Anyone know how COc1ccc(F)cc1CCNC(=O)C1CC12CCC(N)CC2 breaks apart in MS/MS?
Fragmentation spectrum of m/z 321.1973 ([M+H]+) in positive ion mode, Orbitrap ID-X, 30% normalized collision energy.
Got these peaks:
321.1977 = 154 [C18H26FN2O2+]
304.1712 = 303 [C18H23FNO2+]
170.0977 = 987 [C9H13FNO+]
153.0710 = 999 [C9H10FO+]
152.1070 = 319 [C9H14NO+]
135.0804 = 504 [C9H11O+]
117.0698 = 76 [C9H9+]
110.0600 = 170 [C6H8NO+]
109.1011 = 436 [C8H13+]
107.0855 = 447 [C8H11+]
93.0698 = 145 [C7H9+]
79.0541 = 250 [C6H7+]
